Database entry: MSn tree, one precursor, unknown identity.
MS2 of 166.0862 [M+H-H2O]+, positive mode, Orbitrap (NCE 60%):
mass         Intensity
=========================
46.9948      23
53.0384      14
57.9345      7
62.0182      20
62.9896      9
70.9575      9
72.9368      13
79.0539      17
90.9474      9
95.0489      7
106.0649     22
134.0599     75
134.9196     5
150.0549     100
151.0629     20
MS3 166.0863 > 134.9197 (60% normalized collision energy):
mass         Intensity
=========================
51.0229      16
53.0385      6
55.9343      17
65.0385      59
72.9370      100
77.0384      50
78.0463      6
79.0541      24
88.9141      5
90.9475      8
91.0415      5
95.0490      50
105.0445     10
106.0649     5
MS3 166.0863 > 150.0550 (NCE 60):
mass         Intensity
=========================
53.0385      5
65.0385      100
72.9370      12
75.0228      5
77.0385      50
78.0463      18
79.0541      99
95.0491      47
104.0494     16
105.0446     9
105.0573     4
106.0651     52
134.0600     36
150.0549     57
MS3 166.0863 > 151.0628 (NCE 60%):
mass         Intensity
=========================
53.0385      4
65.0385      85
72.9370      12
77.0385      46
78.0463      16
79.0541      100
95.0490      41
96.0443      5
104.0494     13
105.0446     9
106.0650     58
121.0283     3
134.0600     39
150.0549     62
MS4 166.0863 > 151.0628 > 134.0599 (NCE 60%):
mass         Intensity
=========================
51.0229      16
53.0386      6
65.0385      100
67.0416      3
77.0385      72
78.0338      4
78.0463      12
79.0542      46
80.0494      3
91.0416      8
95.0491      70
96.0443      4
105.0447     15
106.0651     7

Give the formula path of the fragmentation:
C9H12NO2+ -(CH4)-> C8H8NO2+
C9H12NO2+ -(CH3)-> C8H9NO2+ -(HO)-> C8H8NO+
1. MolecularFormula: C9H13NO3
2. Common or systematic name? 1-(cyclopropylcarbamoyl)cyclobutane-1-carboxylic acid
3. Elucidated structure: C1CCC1(C(=O)O)C(=O)NC1CC1
